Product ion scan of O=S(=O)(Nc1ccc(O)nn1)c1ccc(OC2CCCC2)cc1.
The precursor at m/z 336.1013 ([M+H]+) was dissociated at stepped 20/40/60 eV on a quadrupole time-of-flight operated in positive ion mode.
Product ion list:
Major (> 30 %) at m/z 156.996,336.102.
Moderate (5–30 %) at m/z 93.034,109.029,112.051,202.062,225.059,268.039.
Minor (≤ 5 %) at m/z 121.040,141.001,159.012,173.997.
